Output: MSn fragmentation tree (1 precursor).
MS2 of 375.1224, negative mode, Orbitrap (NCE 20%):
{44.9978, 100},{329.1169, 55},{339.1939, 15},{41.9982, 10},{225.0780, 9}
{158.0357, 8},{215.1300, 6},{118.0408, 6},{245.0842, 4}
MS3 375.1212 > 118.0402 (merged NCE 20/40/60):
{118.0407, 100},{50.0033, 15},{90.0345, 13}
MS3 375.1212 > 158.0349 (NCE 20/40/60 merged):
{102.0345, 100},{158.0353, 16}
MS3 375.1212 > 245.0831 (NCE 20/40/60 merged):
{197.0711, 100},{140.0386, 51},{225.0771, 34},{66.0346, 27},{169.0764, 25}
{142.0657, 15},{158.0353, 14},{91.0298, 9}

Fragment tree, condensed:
C16H16FN6O4- -(C10H12FN3O4)-> C6H4N3-
C16H16FN6O4- -(C8H12FN3O3)-> C8H4N3O-
- Identify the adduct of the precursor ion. [M+HCOO]-
- Which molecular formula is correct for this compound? C15H15FN6O2
- Resolved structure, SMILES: Cc1noc(C2CC(F)CN2C(=O)Cn2nnc3ccccc32)n1
